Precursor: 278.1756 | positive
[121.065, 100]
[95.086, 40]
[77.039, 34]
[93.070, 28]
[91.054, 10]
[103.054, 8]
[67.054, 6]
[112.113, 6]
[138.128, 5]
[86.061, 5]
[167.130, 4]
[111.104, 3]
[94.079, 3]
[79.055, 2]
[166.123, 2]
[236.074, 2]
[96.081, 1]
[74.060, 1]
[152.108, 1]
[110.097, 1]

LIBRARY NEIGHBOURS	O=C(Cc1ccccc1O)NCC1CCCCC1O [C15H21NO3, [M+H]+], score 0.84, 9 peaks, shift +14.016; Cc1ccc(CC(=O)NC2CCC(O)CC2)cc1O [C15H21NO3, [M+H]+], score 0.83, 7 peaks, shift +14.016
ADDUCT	[M+H]+
FORMULA	C16H23NO3
PRECURSOR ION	C16H24NO3+
FRAGMENTS	121.065 C8H9O+; 112.113 C7H14N+; 103.054 C8H7+; 95.086 C7H11+; 93.070 C7H9+; 91.054 C7H7+; 77.039 C6H5+; 67.054 C5H7+
SMILES	c1cccc(OC(C)C(=O)NCC2CCCCC2O)c1
INSTRUMENT	Bruker timsTOF Pro 2
COLLISION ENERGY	40 eV
CCS	168.4
